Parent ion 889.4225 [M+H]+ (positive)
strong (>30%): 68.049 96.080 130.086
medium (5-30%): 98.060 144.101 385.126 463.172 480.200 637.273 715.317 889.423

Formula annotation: C49H54F2N8O6. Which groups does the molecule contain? amide; methoxy; carbamate; benzene ring; piperidine; pyrrolidine; imidazole. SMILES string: COC(=O)NC(C(=O)N1CC2(CC2)CC1c1ncc(-c2ccc3c(c2)C(F)(F)c2cc(-c4ccc5nc(C6C7CCC(C7)N6C(=O)C(NC(=O)OC)C(C)C)[nH]c5c4)ccc2-3)[nH]1)C(C)C. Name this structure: Ledipasvir. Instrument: Orbitrap ID-X. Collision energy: NCE 20/45/60 merged.
